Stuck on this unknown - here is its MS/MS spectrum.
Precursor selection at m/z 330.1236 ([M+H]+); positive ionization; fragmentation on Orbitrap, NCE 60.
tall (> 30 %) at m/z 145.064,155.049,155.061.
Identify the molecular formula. C20H15N3O2
Proposed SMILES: O=C(NCc1n[nH]c(=O)c2ccccc12)c1ccc2ccccc2c1
